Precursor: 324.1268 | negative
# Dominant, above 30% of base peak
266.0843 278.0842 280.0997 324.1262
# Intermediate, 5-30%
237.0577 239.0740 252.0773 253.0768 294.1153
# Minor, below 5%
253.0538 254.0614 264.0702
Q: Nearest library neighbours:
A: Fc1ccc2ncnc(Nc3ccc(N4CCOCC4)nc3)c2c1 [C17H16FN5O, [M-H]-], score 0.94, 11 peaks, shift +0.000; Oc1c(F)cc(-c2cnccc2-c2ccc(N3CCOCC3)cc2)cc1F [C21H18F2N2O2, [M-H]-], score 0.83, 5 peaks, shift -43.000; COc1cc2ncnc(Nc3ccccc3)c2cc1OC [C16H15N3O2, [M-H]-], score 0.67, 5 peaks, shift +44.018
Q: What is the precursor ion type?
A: [M-H]-
Q: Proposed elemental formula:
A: C17H16FN5O
Q: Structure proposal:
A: Fc1cccc2c(Nc3ccc(N4CCOCC4)nc3)ncnc12
Q: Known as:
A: 8-fluoro-N-[6-(morpholin-4-yl)pyridin-3-yl]quinazolin-4-amine
Q: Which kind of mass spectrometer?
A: Bruker timsTOF Pro 2
Q: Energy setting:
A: 40 eV
Q: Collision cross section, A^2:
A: 181.9
